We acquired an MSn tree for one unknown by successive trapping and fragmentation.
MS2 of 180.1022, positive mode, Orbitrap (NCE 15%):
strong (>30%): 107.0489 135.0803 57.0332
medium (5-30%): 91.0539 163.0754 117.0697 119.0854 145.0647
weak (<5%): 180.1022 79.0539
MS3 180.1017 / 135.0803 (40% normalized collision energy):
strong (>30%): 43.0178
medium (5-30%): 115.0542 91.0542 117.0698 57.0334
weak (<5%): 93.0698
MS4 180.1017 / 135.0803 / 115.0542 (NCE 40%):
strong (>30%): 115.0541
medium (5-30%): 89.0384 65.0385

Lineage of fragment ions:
C10H14NO2+, minus CH3NO gives C9H11O+, minus H4O gives C9H7+
{"adduct": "[M+H]+", "formula": "C10H13NO2", "class": "Organic acids and derivatives > Carboxylic acids and derivatives", "smiles": "CCC(N)(C(=O)O)c1ccccc1", "name": "2-amino-2-phenylbutanoic acid"}
